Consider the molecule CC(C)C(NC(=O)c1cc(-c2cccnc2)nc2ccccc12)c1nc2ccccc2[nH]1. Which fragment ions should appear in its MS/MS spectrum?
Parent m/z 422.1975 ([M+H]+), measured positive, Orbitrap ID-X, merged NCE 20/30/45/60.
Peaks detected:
173.1073 100 C11H13N2+
422.1972 33 C26H24N5O+
205.0759 29 C14H9N2+
158.0835 18 C10H10N2+
233.0711 11 C15H9N2O+
250.0974 7 C15H12N3O+
119.0601 6 C7H7N2+
131.0602 5 C8H7N2+
132.0680 4 C8H8N2+
133.0758 4 C8H9N2+
304.1447 2 C19H18N3O+
145.0757 2 C9H9N2+
